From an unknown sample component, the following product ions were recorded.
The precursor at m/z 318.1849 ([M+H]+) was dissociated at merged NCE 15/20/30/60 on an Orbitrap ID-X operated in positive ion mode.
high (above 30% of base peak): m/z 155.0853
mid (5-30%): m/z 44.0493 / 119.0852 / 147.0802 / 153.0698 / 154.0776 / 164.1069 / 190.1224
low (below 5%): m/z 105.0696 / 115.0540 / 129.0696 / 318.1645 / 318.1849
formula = C22H23NO
smiles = c1ccc(CCC(=O)NC(C)c2cccc3ccccc23)cc1C
